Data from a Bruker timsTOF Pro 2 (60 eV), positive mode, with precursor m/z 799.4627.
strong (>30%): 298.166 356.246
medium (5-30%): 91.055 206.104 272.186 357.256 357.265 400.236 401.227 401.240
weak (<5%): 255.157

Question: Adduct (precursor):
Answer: [2M+H]+
Question: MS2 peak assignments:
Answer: 400.236 C21H30N5O3+, 356.246 C20H30N5O+, 298.166 C16H20N5O+, 206.104 C9H12N5O+, 91.055 C7H7+
Question: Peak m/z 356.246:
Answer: C20H30N5O+
Question: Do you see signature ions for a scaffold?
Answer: 91.055 = benzyl/tropylium
Question: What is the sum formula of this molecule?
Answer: C21H29N5O3
Question: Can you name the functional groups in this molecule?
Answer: amide, carbamate, benzene ring, piperidine
Question: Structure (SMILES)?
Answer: CC(C)(C)C(=O)N1CCC(c2n[nH]c(CNC(=O)OCc3ccccc3)n2)CC1
